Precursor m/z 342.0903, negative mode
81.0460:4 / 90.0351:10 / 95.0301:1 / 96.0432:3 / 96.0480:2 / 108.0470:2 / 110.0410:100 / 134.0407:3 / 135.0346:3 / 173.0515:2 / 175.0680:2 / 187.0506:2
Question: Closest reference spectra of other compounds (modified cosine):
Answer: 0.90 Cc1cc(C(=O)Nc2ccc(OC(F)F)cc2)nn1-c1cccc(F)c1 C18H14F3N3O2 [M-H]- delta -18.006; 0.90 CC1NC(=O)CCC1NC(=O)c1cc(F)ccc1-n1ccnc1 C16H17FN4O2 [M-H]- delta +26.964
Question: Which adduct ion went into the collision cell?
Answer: [M-H]-
Question: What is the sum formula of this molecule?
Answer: C17H14FN3O4
Question: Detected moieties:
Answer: carboxylic acid; amide; benzene ring; furan; pyrazole; aryl fluoride
Question: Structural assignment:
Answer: Cc1c(C(=O)NCc2ccc(C(=O)O)o2)cnn1-c1ccc(F)cc1
Question: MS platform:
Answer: Bruker timsTOF Pro 2
Question: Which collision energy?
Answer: 60 eV
Question: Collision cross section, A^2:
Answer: 178.7
